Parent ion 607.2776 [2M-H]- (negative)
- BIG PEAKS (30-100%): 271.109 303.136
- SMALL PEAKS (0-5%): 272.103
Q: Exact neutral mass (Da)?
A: 304.1423
Q: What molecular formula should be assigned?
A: C16H20N2O4
Q: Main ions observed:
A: 303.136 C16H19N2O4-, 271.109 C15H15N2O3-
Q: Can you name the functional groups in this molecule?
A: amide; lactam; phenol; methoxy; benzene ring; pyrrolidine
Q: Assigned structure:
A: COC(C(=O)N1C2CCC1CC(=O)NC2)c1ccc(O)cc1
Q: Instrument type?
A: Bruker timsTOF Pro 2
Q: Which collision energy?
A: 20 eV
Q: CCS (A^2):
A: 254.6
